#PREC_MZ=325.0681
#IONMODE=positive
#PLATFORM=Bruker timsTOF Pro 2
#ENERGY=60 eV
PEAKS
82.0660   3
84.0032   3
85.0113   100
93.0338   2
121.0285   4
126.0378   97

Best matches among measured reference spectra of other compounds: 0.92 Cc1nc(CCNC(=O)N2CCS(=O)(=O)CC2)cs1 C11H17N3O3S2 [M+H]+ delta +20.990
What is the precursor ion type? [M+H]+
Best-fit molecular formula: C14H16N2O3S2
Double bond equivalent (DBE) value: 8
Report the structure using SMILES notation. Cc1nc(C(C)NC(=O)c2ccc(S(C)(=O)=O)cc2)cs1
